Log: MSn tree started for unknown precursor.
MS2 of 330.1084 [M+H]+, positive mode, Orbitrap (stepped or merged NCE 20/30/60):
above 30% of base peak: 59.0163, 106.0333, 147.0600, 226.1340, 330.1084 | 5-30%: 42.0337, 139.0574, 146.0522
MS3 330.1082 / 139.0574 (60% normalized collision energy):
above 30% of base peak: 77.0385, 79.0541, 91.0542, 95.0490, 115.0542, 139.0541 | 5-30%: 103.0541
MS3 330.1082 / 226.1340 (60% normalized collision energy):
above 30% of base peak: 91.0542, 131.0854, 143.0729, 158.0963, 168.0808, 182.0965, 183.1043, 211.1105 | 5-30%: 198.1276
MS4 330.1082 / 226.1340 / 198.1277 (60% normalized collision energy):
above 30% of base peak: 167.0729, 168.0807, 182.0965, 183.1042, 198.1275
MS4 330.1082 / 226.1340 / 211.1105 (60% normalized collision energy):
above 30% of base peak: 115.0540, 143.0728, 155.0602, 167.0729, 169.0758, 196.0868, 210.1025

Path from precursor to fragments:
C14H18F2N3O2S+, minus C6H7F2N3O2 gives C8H11S+
- Composition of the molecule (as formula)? C14H17F2N3O2S
- What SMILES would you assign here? Cc1cc(C)c(S(=O)(=O)Nc2c(C(F)F)n[nH]c2C)c(C)c1
